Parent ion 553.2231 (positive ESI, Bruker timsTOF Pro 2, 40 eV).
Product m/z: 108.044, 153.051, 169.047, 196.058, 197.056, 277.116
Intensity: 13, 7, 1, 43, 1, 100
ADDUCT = [2M+H]+
FORMULA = C15H14F2N2O
SMILES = Cc1[nH]ccc1C(=O)N1CCc2c(F)ccc(F)c2C1
